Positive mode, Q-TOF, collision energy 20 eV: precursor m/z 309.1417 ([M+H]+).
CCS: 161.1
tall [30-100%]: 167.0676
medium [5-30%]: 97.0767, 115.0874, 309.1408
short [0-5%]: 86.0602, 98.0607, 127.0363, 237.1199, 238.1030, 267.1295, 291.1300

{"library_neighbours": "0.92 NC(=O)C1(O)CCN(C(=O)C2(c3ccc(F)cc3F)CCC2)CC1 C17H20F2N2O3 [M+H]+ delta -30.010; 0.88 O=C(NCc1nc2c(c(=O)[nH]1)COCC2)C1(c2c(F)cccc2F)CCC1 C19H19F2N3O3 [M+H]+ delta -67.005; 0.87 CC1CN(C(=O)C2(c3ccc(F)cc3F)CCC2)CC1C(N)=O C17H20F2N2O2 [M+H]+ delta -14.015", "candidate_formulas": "C16H18F2N2O2 (+2.6 ppm), C9H21N6O4P (-5.7 ppm), C9H15F3N8O (+7.6 ppm); 32 CHNOPSFCl formulas within 10 ppm", "formula": "C16H18F2N2O2", "fragments": "167.0676 C10H9F2+, 127.0363 C7H5F2+, 115.0874 C5H11N2O+, 97.0767 C5H9N2+, 86.0602 C4H8NO+", "smiles": "O=C1CCN(C(=O)C2(c3c(F)cccc3F)CCC2)CCN1"}
